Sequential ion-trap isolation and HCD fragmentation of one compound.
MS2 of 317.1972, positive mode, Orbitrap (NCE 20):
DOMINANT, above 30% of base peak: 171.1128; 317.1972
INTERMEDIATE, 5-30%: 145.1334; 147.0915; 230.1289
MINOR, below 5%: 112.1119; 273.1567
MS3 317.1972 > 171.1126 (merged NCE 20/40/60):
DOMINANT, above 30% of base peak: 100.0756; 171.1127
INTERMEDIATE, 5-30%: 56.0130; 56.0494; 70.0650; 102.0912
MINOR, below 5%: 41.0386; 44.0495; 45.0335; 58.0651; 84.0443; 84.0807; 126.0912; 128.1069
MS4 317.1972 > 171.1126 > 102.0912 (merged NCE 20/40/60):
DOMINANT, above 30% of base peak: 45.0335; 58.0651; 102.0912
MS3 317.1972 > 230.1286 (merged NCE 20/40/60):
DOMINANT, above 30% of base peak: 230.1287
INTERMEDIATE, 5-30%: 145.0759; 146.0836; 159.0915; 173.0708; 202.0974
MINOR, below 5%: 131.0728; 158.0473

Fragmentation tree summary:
C17H25N4O2+ -(C9H10N2)-> C8H15N2O2+ -(C3H3NO)-> C5H12NO+
C17H25N4O2+ -(C4H9NO)-> C13H16N3O+
ADDUCT: [M+H]+
FORMULA: C17H24N4O2
SMILES: Cn1cc(NC(=O)NCCCN2CCOCC2)c2ccccc21
